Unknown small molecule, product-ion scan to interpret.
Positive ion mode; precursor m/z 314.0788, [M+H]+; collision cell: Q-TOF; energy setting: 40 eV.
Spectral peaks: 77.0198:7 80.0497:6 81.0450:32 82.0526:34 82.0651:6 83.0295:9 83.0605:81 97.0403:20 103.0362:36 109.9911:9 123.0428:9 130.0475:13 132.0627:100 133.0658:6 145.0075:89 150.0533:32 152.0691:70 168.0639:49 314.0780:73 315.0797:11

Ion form [M+H]+; neutral M computed as 314.0788 - 1.0073 = 313.0715.
Mass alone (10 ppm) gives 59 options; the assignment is C10H14F3N3O3S, error +2.3 ppm, RDBE 4.
The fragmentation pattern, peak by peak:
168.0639 C6H9F3NO+, loss of C4H6N2O2S
152.0691 C6H9F3N+, loss of C4H6N2O3S
132.0627 C6H8F2N+, loss of C4H7FN2O3S
103.0362 C5H5F2+, loss of C5H10FN3O3S
83.0605 C4H7N2+, loss of C6H8F3NO3S
82.0526 C4H6N2+, loss of C6H9F3NO3S
81.0450 C4H5N2+, loss of C6H10F3NO3S
Product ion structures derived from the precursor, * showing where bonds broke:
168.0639 *N1CCC(O)(C(F)(F)F)CC1
152.0691 *N1CCC(*)(C(F)(F)F)CC1
83.0605 *c1ccnn1C
82.0526 *c1ccnn1C
Structure: Cn1nccc1S(=O)(=O)N1CCC(O)(C(F)(F)F)CC1 (C10H14F3N3O3S).
